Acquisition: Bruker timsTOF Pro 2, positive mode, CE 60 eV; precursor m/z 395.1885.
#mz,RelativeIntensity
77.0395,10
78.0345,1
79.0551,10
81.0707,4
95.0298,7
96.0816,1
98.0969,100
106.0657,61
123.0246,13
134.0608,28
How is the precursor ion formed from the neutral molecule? [M+H]+. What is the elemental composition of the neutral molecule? C22H23FN4O2. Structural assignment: Cc1ccncc1CC(=O)N1CCCCCC1c1noc(-c2ccc(F)cc2)n1.
